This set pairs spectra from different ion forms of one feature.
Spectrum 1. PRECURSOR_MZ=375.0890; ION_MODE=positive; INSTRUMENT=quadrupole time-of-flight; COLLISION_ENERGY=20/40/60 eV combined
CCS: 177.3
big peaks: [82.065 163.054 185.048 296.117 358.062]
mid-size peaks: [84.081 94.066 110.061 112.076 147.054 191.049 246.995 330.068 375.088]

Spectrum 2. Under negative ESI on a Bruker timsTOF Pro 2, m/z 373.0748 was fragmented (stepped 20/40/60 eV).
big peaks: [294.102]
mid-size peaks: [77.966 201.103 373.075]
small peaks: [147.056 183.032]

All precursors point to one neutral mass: 374.0817 from 375.0890 as [M+H]+, 374.0821 from 373.0748 as [M-H]-.
Q: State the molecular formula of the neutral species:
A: C14H19ClN4O4S
Q: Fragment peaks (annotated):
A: from the [M-H]- precursor, 294.102 C14H17ClN3O2-, 201.103 C12H13N2O-, 183.032 C8H8ClN2O-, 147.056 C8H7N2O-, 77.966 NO2S-
Q: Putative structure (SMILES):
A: CNC(=O)c1cc(NC(=O)C2CCN(S(N)(=O)=O)CC2)ccc1Cl
